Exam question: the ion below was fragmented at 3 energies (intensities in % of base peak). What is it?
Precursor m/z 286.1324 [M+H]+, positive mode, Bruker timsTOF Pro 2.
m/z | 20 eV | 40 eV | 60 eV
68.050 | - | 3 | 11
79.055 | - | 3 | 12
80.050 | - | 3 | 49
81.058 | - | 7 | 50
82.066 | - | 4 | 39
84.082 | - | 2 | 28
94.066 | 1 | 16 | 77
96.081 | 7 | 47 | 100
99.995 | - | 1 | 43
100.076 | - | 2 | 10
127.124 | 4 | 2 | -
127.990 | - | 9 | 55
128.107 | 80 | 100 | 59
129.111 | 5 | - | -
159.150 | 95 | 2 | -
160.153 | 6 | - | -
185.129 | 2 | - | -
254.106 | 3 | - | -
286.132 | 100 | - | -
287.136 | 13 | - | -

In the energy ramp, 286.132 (C13H21ClN3O2+) starts as the base peak and 96.081 (C6H10N+) ends as it.
Top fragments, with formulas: 159.150 C8H19N2O+, 128.107 C7H14NO+, 127.990 C5H3ClNO+, 100.076 C5H10NO+, 99.995 C4H3ClN+, 96.081 C6H10N+, 94.066 C6H8N+, 84.082 C5H10N+. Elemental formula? C13H20ClN3O2. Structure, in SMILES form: COC1CC(CN(C)C(=O)c2cc(Cl)c[nH]2)N(C)C1. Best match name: 4-chloro-N-{[(2S,4S)-4-methoxy-1-methylpyrrolidin-2-yl]methyl}-N-methyl-1H-pyrrole-2-carboxamide.
